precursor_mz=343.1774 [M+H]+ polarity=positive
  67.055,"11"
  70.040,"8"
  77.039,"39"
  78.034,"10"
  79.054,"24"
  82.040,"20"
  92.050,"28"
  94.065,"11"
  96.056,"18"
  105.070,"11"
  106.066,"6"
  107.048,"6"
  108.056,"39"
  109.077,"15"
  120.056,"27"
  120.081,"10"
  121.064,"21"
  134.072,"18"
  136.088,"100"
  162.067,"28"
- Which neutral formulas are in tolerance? C16H27N2O4P (-2.1 ppm), C9H24FN8O3P (+2.4 ppm), C18H22N4O3 (+2.7 ppm), C16H19FN8 (-4.5 ppm); 47 CHNOPSFCl formulas within 10 ppm
- Assigned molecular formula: C18H22N4O3
- Double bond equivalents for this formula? 10
- Structure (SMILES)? C1(C(=O)OC)CCc2nnc(C(=O)Nc3ccc(C)c(C)c3)n2CC1
- Instrument: Bruker timsTOF Pro 2
- Which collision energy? 60 eV
- Collision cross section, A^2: 190.7
